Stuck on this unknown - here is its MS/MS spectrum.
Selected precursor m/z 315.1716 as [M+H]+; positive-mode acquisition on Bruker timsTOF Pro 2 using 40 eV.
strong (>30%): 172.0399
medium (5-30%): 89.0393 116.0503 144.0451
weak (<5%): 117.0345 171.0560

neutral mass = 314.1630
precursor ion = C18H23N2O3+
fragments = 172.0399 C10H6NO2+, 144.0451 C9H6NO+, 117.0345 C8H5O+, 116.0503 C8H6N+, 89.0393 C7H5+
formula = C18H22N2O3
rdbe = 9
smiles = C1(CC(C)C)COCCN1C(=O)c1ccc(-c2cnco2)cc1
